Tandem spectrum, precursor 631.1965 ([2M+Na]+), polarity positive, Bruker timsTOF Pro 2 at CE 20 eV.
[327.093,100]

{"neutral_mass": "304.1035", "formula": "C13H15F3N2O3", "rdbe": "6"}
